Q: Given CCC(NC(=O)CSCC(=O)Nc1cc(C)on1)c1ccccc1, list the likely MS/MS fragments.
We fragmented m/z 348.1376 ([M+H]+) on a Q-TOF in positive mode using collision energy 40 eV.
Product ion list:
picco 91.055: 1000 <C7H7+>; picco 99.056: 222 <C4H7N2O+>; picco 104.017: 140 <C3H6NOS+>; picco 111.056: 58 <C5H7N2O+>; picco 119.086: 81 <C9H11+>; picco 171.023: 26; picco 185.038: 50
Collision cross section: 178.3
